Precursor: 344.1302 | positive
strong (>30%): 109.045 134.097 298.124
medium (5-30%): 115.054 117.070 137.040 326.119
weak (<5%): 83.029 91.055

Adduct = [M+H]+
Formula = C19H18FNO4
Neutral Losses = CH2O2 (formic acid (or H2O + CO)) to 298.124
Diagnostic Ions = 109.045 = fluorobenzyl, 91.055 = benzyl/tropylium
Groups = carboxylic acid, amide, benzene ring, aryl fluoride
Smiles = CC(CNC(=O)C1Cc2cc(F)ccc2O1)(C(=O)O)c1ccccc1
Instrument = Bruker timsTOF Pro 2
Collision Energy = 20/40/60 eV combined
Ccs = 178.4
